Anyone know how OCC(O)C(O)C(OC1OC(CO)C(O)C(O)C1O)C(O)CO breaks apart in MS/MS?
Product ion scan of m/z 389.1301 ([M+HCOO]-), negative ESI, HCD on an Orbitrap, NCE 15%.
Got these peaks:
Big peaks [>30%]: 343.1227. Mid-size peaks [5-30%]: 179.0555.
